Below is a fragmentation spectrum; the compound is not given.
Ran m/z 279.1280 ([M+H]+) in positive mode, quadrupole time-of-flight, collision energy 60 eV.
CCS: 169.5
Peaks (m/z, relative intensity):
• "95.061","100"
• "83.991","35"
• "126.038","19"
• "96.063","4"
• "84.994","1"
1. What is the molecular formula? C13H18N4OS
2. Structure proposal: CC(C)c1ncc(C(=O)N(C)Cc2nccn2C)s1
3. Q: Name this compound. N-methyl-N-[(1-methyl-1H-imidazol-2-yl)methyl]-2-(propan-2-yl)-1,3-thiazole-5-carboxamide
